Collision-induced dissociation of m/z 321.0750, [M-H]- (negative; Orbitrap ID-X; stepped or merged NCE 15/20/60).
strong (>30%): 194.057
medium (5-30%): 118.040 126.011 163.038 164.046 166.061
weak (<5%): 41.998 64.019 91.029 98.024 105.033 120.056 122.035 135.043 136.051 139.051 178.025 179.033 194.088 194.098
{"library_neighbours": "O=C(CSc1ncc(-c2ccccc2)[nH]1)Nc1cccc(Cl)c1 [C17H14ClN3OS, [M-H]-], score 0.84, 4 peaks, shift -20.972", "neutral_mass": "322.0833", "candidate_formulas": "C14H14F4O4 (-1.7 ppm), C15H10N6O3 (+2.6 ppm), C14H15ClN4O3 (-3.1 ppm); 41 CHNOPSFCl formulas within 5 ppm", "formula": "C14H15ClN4O3", "precursor_ion": "C14H14ClN4O3-", "rdbe": "9", "name": "2-[2-AMINO-4-(METHOXYMETHYL)-6-OXO-1,6-DIHYDROPYRIMIDIN-1-YL]-N-(4-CHLOROPHENYL)ACETAMIDE", "smiles": "COCc1cc(=O)n(CC(=O)Nc2ccc(Cl)cc2)c(N)n1"}
